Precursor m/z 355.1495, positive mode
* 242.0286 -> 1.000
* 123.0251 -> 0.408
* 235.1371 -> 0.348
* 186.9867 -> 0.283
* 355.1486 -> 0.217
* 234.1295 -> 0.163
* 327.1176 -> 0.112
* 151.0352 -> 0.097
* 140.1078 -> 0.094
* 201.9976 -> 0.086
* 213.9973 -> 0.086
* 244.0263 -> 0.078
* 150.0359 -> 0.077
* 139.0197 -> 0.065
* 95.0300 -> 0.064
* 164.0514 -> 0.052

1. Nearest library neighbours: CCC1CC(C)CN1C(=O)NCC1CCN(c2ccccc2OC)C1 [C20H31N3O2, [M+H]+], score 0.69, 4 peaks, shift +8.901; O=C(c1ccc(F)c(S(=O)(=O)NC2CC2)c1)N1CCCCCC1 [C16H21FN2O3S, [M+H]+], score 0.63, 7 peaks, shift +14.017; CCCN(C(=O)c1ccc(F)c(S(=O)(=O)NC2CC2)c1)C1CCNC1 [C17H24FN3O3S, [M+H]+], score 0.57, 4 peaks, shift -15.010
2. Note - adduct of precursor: [M+H]+
3. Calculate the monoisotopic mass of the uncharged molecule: 354.1413
4. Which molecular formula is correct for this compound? C17H23FN2O3S
5. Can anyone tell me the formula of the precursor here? C17H24FN2O3S+
6. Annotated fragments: 327.1176 C15H20FN2O3S+; 242.0286 C10H9FNO3S+; 234.1295 C14H17FNO+; 213.9973 C8H5FNO3S+; 201.9976 C7H5FNO3S+; 186.9867 C7H4FO3S+; 140.1078 C8H14NO+; 123.0251 C7H4FO+
7. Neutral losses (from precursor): C2H4 (ethylene) to 327.1176
8. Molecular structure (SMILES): O=C(c1ccc(F)c(S(=O)(=O)N2CCC2)c1)N1CCCCCCC1
9. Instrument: Bruker timsTOF Pro 2
10. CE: 40 eV
11. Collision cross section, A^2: 184.0
